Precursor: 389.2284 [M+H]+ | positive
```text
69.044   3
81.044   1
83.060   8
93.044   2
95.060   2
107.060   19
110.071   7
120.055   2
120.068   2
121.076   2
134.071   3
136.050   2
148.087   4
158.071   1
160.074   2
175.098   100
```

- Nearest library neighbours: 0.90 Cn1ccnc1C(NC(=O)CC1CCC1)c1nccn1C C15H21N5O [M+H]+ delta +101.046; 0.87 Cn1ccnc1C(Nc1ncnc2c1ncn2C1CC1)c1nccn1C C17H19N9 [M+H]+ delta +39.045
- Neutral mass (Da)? 388.2223
- Molecular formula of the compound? C19H28N6O3
- Which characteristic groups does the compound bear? carboxylic acid; urea; imidazole
- Top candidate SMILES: CC(NC(=O)NC(c1nccn1C)c1nccn1C)C1CC(C(=O)O)C1(C)C
- Instrument: Orbitrap ID-X
- Collision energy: NCE 60%
